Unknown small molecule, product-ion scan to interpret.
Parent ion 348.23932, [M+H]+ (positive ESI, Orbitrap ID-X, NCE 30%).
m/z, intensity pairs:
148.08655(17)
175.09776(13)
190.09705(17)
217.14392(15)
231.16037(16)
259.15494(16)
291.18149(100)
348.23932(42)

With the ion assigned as [M+H]+, the free molecule has mass 348.23932 - 1.0073 = 347.2320.
Q: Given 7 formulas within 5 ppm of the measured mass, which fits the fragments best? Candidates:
C18H29N5O2 -0.2 ppm, 100%
C18H37NOS2 +1.1 ppm, 60%
C13H30ClN9 +2.2 ppm, 68%
C17H33NO6 +3.6 ppm, 67%
Preferred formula C18H29N5O2 -- -0.2 ppm, RDBE 7, strongest fragment support.
Given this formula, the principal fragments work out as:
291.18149 C15H23N4O2+, loss of C3H7N
259.15494 C14H19N4O+, loss of C4H11NO
231.16037 C13H19N4+, loss of C5H11NO2
217.14392 C12H17N4+, loss of C6H13NO2
190.09705 C10H12N3O+, loss of C8H18N2O
175.09776 C9H11N4+, loss of C9H19NO2
148.08655 C8H10N3+, loss of C10H20N2O2
Substructure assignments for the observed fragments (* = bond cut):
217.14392 *CCc1nc(N2CCN(C)CC2)ncc1C*
175.09776 *c1cnc(N2CCN(C)CC2)nc1*
What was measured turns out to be CC(CC)(OC)C(=O)N1CCc2nc(N3CCN(C)CC3)ncc2C1, i.e. C18H29N5O2.
